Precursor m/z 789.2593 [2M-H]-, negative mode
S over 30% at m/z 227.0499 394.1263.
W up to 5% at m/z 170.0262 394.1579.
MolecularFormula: C18H25N3O3S2
Which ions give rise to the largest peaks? 394.1263 C18H24N3O3S2-; 227.0499 C9H11N2O3S-
Compound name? N,2-dimethyl-N-{1-[4-methyl-2-(propan-2-yl)-1,3-thiazol-5-yl]ethyl}-5-sulfamoylbenzamide
Report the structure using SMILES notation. Cc1ccc(S(N)(=O)=O)cc1C(=O)N(C)C(C)c1sc(C(C)C)nc1C
MS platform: Bruker timsTOF Pro 2
CE: 20/40/60 eV combined
CCS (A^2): 279.6
